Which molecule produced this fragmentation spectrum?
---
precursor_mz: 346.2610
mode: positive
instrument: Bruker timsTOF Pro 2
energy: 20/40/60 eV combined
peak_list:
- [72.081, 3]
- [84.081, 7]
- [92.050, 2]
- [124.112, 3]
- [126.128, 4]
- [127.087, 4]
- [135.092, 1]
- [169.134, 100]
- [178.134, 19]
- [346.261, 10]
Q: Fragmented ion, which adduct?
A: [M+H]+
Q: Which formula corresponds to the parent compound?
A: C19H31N5O
Q: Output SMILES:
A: CC(CNC(=O)N1CCN(Cc2ccccn2)CC1)CN1CCCC1
